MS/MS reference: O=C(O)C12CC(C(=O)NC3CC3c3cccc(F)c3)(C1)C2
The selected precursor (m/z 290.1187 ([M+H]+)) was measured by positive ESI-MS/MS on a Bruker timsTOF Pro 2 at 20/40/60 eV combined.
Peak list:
mz,intensity,formula
65.0381,9,C5H5+
67.0540,11,C5H7+
83.0486,32,C5H7O+
93.0335,11,C6H5O+
95.0495,7,C6H7O+
109.0449,38,C7H6F+
111.0442,39,C6H7O2+
115.0542,50,C9H7+
120.0441,5,C7H6NO+
133.0450,27,C9H6F+
135.0605,100,C9H8F+
139.0392,23,C7H7O3+
152.0872,38,C9H11FN+
156.0651,5,C7H10NO3+
160.0565,4,C10H7FN+
168.0661,9,C8H10NO3+
178.0660,4,C10H9FNO+
226.1029,3,C15H13FN+
272.1080,19,C16H15FNO2+
290.1178,44,C16H17FNO3+
